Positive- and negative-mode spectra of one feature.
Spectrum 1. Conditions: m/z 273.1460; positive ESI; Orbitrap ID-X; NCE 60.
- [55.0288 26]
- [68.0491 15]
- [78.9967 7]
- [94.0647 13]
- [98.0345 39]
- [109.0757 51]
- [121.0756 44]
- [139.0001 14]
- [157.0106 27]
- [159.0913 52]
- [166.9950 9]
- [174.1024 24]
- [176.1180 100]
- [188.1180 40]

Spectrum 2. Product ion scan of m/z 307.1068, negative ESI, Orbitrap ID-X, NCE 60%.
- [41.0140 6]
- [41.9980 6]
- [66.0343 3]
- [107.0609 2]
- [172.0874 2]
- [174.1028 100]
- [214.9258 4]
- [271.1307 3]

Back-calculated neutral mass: 272.1387 from 273.1460 as [M+H]+; 272.1374 from 307.1068 as [M+Cl]-.
1. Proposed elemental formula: C13H16N6O
2. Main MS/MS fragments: from the [M+Cl]- precursor, 174.1028 C10H12N3-, 41.9980 CNO-
3. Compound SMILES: C1CCc2c1nc(C1CC1)nc2NCc1n[nH]c(=O)[nH]1
